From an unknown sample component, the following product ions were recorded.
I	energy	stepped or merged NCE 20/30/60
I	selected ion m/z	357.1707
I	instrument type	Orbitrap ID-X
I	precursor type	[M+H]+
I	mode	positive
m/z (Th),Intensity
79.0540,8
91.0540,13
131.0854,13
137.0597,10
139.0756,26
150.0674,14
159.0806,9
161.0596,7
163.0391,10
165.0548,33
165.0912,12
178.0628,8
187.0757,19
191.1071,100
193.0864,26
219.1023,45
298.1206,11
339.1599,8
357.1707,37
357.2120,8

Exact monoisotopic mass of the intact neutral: 356.1624. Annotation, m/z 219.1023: C13H15O3+. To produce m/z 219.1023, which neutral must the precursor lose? C8H10O2. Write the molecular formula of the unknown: C21H24O5. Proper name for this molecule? Carinatone. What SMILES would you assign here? C=CCc1cc(OC)c(O)c(C(C)C(=O)c2ccc(OC)c(OC)c2)c1. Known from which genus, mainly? Virola.
